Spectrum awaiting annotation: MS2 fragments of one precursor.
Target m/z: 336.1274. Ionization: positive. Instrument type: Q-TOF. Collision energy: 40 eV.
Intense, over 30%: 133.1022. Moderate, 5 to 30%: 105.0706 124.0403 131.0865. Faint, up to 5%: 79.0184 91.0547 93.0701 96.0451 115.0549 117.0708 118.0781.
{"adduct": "[M+H]+", "neutral_mass": "335.1191", "precursor_ion": "C17H22NO4S+", "fragments": "133.1022 C10H13+; 131.0865 C10H11+; 124.0403 C6H6NO2+; 105.0706 C8H9+; 91.0547 C7H7+", "diagnostic_ions": "91.0547 = benzyl/tropylium", "formula": "C17H21NO4S", "rdbe": "8", "groups": "amide; benzene ring; furan", "smiles": "Cc1cc(C)cc(C(C)NC(=O)c2ccc(CS(C)(=O)=O)o2)c1", "name": "N-[1-(3,5-dimethylphenyl)ethyl]-5-(methanesulfonylmethyl)furan-2-carboxamide"}
